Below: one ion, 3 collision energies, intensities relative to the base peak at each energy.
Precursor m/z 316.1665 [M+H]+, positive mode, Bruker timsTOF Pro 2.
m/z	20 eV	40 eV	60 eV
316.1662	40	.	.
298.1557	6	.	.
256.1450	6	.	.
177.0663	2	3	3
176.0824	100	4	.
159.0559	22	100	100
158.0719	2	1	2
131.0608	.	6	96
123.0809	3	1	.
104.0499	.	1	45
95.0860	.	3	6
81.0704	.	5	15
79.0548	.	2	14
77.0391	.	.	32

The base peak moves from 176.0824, C9H10N3O+, at the lowest energy to 159.0559, C9H7N2O+, at the highest.
Fragments	176.0824 C9H10N3O+; 159.0559 C9H7N2O+; 131.0608 C8H7N2+; 104.0499 C7H6N+; 81.0704 C6H9+; 79.0548 C6H7+; 77.0391 C6H5+
Formula	C17H21N3O3
Smiles	Cc1ccn2cc(C(=O)NC3(CC(=O)O)CCCCC3)nc2c1
